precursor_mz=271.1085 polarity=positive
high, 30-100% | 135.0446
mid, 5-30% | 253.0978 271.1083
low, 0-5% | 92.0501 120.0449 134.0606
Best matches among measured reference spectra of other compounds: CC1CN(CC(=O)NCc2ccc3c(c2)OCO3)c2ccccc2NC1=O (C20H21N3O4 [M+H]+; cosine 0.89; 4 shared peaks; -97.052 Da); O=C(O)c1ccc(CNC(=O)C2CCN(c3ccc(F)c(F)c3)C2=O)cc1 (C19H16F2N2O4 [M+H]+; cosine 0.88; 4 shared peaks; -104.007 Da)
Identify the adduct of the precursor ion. [M+H]+
Candidate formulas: C12H15FN2O4 (-1.3 ppm), C15H14N2O3 (+2.9 ppm), C12H18ClF3O (+5.2 ppm), C7H19ClN6OS (-6.4 ppm), C10H20F2N2S2 (-8.8 ppm); 28 CHNOPSFCl formulas within 10 ppm
So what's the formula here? C15H14N2O3
Fragmentation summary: 253.0978 C15H13N2O2+, 135.0446 C8H7O2+, 134.0606 C8H8NO+
Candidate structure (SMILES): Cc1cccc(C(=O)NCc2cccc(C(=O)O)c2)n1
Instrument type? Bruker timsTOF Pro 2
CE: 20 eV
CCS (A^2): 167.7
